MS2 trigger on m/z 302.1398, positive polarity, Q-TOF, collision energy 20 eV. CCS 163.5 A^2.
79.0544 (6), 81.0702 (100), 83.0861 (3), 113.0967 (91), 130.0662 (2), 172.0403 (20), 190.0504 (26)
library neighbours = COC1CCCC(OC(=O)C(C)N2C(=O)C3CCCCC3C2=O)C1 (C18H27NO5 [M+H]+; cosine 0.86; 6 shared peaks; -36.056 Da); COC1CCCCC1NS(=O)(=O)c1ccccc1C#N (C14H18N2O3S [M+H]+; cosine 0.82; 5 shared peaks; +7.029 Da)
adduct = [M+H]+
candidate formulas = C17H19NO4 (+3.7 ppm), C12H19F4NO3 (+8.0 ppm), C12H17F2N5O2 (-8.3 ppm), C10H16FN7O3 (+8.8 ppm); 29 CHNOPSFCl formulas within 10 ppm
formula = C17H19NO4
smiles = COC1CCCCC1OC(=O)c1coc(-c2ccccc2)n1
